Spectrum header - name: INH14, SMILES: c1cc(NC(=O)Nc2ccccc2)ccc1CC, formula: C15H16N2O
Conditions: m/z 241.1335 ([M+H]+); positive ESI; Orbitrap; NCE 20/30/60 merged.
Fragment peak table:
77.038 57
92.049 30
93.057 182
93.069 30
94.065 999
95.049 239
105.044 47
120.081 38
122.096 436
241.134 555
